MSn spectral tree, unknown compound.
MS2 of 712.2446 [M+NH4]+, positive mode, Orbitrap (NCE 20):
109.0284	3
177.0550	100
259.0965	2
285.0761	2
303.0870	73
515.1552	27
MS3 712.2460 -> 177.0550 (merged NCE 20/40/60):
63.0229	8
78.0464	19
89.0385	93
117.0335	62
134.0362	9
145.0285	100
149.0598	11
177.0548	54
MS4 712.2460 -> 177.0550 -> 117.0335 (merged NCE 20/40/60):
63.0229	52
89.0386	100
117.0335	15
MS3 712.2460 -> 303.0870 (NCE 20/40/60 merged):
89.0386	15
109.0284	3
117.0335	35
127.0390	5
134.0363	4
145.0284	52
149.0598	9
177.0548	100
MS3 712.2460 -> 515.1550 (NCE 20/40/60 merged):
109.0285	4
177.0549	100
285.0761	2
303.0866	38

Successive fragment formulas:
C32H42NO17+ -(C22H33NO14)-> C10H9O3+ -(C2H4O2)-> C8H5O+
C32H42NO17+ -(C16H27NO11)-> C16H15O6+
C32H42NO17+ -(C6H15NO6)-> C26H27O11+
1. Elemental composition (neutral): C32H38O17
2. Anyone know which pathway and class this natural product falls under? Shikimates and Phenylpropanoids > Phenylpropanoids (C6-C3)
3. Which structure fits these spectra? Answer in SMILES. Oc1ccc(C=CC(=O)OCC2OC(CO)(OC3OC(CO)C(O)C(O)C3O)C(OC(=O)C=Cc3ccc(O)c(OC)c3)C2O)cc1OC
4. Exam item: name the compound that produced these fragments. helonioside A
5. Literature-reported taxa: Smilax china, Smilax bracteata, Smilax glabra
